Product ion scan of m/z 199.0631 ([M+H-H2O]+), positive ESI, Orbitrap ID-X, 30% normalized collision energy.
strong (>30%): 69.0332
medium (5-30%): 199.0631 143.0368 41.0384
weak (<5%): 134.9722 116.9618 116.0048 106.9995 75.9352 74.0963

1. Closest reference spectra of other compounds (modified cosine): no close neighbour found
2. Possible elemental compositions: C8H13N2O3P (0.0 ppm), C9H13ClN2O2 (-0.8 ppm), C7H9FN4O3 (+2.4 ppm), C4H14Cl2N6 (+3.2 ppm), C5H11F3N4S (+3.4 ppm)
3. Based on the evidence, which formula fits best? C9H13ClN2O2
4. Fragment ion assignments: 143.0368 C6H8ClN2+, 69.0332 C4H5O+, 41.0384 C3H5+
5. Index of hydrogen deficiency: 4
6. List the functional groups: carboxylic acid; pyrazole; aryl chloride
7. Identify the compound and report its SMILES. Cc1nn(CC(C)C(=O)O)c(C)c1Cl
